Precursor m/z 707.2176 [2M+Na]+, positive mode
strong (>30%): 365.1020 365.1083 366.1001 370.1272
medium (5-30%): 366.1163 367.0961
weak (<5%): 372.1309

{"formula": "C17H18N4O2S", "instrument": "Bruker timsTOF Pro 2", "collision_energy": "40 eV", "ccs": "261.9"}
